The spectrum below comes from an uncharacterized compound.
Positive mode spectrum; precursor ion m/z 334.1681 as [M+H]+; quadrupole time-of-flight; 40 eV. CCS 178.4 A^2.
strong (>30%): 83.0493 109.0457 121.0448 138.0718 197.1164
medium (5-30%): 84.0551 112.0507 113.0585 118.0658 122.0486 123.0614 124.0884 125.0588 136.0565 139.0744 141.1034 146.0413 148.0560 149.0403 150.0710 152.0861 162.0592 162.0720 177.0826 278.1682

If [M+H]+ is correct, the neutral compound is 334.1681 - 1.0073 = 333.1608 Da.
Against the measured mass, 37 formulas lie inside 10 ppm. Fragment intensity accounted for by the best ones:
C13H21F2N5O3 -1.3 ppm, 90%
C16H20FN5O2 +2.2 ppm, 100%
C11H18F3N9 -8.7 ppm, 95%
C14H19F4N5 +9.5 ppm, 90%
Best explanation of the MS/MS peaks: C16H20FN5O2 (+2.2 ppm, RDBE 9).
Consistent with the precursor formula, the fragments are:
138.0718 C8H9FN+, loss of C8H12N4O2
121.0448 C8H6F+, loss of C8H15N5O2
113.0585 C6H9O2+, loss of C10H12FN5
109.0457 C7H6F+, loss of C9H15N5O2; fluorobenzyl
83.0493 C5H7O+, loss of C11H14FN5O
Q: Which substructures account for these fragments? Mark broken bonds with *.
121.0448 *C(*)Cc1cccc(F)c1
109.0457 *Cc1cccc(F)c1
83.0493 *CC1CCOC1
Assigned: 3-(3-fluorophenyl)-2-(5-methyl-1H-1,2,3,4-tetrazol-1-yl)-N-[(oxolan-3-yl)methyl]propanamide / C16H20FN5O2 / n1nc(C)n(C(Cc2cccc(F)c2)C(=O)NCC2CCOC2)n1
